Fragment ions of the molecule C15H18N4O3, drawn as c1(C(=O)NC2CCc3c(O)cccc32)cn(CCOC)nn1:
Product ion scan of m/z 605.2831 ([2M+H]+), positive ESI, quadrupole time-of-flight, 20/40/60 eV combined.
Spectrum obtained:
# above 30% of base peak
133.0649 [C9H9O+] 171.0886 [C6H11N4O2+] 303.1463 [C15H19N4O3+]
# 5-30%
154.0599 [C6H8N3O2+]
# below 5%
126.0540 143.0836 154.0637
CCS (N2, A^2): 245.5
